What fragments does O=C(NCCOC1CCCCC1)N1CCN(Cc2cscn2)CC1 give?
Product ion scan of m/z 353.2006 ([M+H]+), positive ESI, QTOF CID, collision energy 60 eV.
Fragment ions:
- 70.9962 (Intensität 14)
- 83.0614 (Intensität 3)
- 84.0692 (Intensität 5)
- 85.0772 (Intensität 7)
- 98.0065 (Intensität 100)
- 99.0924 (Intensität 11)
- 113.0717 (Intensität 3)
- 141.0487 (Intensität 5)
- 184.0911 (Intensität 14)
Ion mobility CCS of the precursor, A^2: 191.4
